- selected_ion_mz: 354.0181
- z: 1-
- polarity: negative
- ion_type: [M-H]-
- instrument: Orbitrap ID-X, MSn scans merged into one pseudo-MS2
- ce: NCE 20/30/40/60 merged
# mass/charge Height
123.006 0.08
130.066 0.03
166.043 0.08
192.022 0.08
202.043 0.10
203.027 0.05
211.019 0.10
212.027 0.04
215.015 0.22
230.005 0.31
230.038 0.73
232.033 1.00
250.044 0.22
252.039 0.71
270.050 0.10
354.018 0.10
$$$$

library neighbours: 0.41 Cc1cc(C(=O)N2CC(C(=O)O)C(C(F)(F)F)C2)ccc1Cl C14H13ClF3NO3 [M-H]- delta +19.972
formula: C13H13ClF3NO3S
groups: amide; sulfone; benzene ring; trifluoromethyl; aryl chloride
smiles: CN(C(=O)CCC(F)(F)F)C1CS(=O)(=O)c2ccc(Cl)cc21
